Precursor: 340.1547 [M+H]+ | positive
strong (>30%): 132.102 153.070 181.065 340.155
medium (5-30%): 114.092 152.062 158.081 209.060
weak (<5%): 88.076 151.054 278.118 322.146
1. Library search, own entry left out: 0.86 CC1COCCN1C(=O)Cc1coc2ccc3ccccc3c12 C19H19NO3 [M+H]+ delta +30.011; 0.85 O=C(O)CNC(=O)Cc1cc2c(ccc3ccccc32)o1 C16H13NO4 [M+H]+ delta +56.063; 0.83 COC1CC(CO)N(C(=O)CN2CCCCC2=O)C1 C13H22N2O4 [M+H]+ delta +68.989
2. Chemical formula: C20H21NO4
3. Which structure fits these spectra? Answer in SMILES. CC1COC(CO)CN1C(=O)Cc1cc2c(ccc3ccccc32)o1
4. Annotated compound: 1-[2-(hydroxymethyl)-5-methylmorpholin-4-yl]-2-{naphtho[2,1-b]furan-2-yl}ethan-1-one
5. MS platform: Bruker timsTOF Pro 2
6. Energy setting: stepped 20/40/60 eV
7. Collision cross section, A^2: 175.1
